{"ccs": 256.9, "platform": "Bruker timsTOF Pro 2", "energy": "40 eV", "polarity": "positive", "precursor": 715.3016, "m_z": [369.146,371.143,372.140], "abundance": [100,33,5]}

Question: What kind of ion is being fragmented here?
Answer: [2M+Na]+
Question: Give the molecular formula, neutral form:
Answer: C18H23ClN4O
Question: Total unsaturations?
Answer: 9
